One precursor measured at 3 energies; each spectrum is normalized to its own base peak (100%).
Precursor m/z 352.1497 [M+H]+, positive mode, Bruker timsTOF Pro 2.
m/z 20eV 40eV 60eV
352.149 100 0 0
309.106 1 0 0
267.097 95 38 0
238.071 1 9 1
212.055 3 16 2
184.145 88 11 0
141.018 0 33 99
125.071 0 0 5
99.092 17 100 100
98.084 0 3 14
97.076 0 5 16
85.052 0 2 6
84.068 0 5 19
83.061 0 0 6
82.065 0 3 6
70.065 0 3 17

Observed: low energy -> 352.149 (C17H23FN3O2S+) base peak; high energy -> 99.092 (C5H11N2+) base peak.
Q: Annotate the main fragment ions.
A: 267.097 C13H16FN2OS+, 212.055 C10H11FNOS+, 184.145 C9H18N3O+, 141.018 C7H6FS+, 99.092 C5H11N2+, 98.084 C5H10N2+, 97.076 C5H9N2+, 84.068 C4H8N2+
Q: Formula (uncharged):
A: C17H22FN3O2S
Q: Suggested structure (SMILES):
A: Fc1ccc(SCC(=O)N2CCN(CC(=O)NCC=C)CC2)cc1
